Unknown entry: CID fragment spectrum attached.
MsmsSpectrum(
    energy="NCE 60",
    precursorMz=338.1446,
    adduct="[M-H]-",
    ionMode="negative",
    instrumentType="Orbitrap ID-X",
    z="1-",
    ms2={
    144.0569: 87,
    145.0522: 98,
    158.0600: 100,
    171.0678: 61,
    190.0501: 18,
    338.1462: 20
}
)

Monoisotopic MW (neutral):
339.1518
Give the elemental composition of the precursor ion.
C18H20N5S-
What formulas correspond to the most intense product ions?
171.0678 C9H7N4-; 158.0600 C8H6N4-; 145.0522 C7H5N4-; 144.0569 C8H6N3-
Label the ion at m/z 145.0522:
C7H5N4-
Seeing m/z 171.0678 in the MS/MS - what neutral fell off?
C9H13NS
Top-ranked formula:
C18H21N5S
Index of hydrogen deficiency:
11
Structural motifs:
tertiary amine, aniline nitrogen, pyridine, piperidine, thiophene, pyrimidine
What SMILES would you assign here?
c1csc(C2CCN(CCNc3ncnc4cnccc34)CC2)c1
